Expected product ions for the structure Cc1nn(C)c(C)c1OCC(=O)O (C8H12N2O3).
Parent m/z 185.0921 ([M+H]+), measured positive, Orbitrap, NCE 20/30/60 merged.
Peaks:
dominant (over 30%): m/z 56.0492, 185.0920
intermediate (5 to 30%): m/z 42.0337, 97.0757, 125.0707, 126.0785, 127.0863, 139.0864
